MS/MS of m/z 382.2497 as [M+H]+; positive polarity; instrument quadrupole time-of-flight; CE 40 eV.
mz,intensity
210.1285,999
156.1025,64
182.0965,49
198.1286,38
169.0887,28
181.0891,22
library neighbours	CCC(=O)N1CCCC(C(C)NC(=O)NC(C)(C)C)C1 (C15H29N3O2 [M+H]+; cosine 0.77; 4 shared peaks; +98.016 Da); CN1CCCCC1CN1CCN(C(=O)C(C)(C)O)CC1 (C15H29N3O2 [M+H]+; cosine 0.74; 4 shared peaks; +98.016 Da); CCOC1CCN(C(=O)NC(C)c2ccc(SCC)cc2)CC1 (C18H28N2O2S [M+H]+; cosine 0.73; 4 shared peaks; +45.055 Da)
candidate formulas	C16H31N9S (+0.3 ppm), C23H31N3O2 (+2.1 ppm), C13H29F2N9O2 (+3.1 ppm), C18H31F4N3O (+5.5 ppm), C21H30F3N3 (+8.5 ppm); 34 CHNOPSFCl formulas within 10 ppm
formula	C23H31N3O2
fragments	210.1285 C15H16N+, 198.1286 C14H16N+, 182.0965 C13H12N+, 156.1025 C8H14NO2+
groups	alcohol, aniline nitrogen, urea, benzene ring, pyrrolidine
smiles	CCN(c1ccccc1)c1ccc(CNC(=O)N2CC(C)C(C)(CO)C2)cc1
name	N-({4-[ethyl(phenyl)amino]phenyl}methyl)-3-(hydroxymethyl)-3,4-dimethylpyrrolidine-1-carboxamide
